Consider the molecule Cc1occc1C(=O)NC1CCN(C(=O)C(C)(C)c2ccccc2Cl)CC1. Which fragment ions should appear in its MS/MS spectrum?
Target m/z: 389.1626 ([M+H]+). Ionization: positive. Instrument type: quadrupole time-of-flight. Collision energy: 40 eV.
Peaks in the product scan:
109.029 62
125.016 999
153.047 391
209.129 21
Ion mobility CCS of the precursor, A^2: 192.4
